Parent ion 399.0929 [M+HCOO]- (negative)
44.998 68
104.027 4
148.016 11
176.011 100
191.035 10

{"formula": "C16H18O9", "fragments": "191.035 C10H7O4-, 176.011 C9H4O4-, 148.016 C8H4O3-, 44.998 CHO2-", "class": "Phenylpropanoids and polyketides > Coumarins and derivatives > Coumarin glycosides", "np_class": "Shikimates and Phenylpropanoids; Coumarins; Simple coumarins", "groups": "alcohol, methoxy, glycoside, benzene ring", "name": "Scopolin", "smiles": "COc1cc2ccc(=O)oc2cc1OC1OC(CO)C(O)C(O)C1O", "reported_from": "Murraya paniculata, Artemisia iwayomogi, Artemisia gmelinii and 33 more", "instrument": "Orbitrap ID-X", "collision_energy": "NCE 60"}
